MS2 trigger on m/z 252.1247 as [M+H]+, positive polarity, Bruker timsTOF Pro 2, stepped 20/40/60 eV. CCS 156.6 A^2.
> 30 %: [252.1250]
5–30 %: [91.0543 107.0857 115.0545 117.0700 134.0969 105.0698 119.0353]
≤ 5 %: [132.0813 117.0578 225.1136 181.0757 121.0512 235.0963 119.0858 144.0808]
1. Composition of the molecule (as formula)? C14H13N5
2. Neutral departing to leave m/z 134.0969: C5H2N4
3. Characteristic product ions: 91.0543 = benzyl/tropylium
4. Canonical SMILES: C1c2ccc(C)cc2CN1c1ncnc2[nH]ncc12
